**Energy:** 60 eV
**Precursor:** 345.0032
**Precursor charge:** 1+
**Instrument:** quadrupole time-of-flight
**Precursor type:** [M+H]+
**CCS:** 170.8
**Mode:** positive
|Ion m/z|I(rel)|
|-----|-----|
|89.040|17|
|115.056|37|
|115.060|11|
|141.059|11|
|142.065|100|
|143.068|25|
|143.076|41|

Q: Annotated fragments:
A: 89.040 C7H5+
Q: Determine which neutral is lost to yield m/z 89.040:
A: C4H9BrN4O2S
Q: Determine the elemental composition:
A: C11H13BrN4O2S
Q: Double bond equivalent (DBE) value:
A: 7
Q: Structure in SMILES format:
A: Cc1cc(Br)ccc1-n1cc(CNS(C)(=O)=O)nn1
